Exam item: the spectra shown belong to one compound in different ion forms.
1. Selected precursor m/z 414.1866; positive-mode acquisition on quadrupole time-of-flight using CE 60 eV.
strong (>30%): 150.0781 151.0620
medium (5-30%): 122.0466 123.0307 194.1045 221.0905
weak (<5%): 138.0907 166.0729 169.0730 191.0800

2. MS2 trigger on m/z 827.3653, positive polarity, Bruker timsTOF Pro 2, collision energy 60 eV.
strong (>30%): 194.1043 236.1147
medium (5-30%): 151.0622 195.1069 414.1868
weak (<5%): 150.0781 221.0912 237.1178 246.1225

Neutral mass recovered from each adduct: 413.1793 from 414.1866 as [M+H]+, 413.1790 from 827.3653 as [2M+H]+.
formula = C17H22F3N7O2
fragments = from the [M+H]+ precursor, 221.0905 C9H12F3N2O+, 151.0620 C6H7N4O+, 123.0307 C4H3N4O+, 122.0466 C4H4N5+
smiles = C(F)(F)(F)Cn1nc(C)c(C2COCCN2C(=O)c2nc3n(n2)CCCN3)c1C
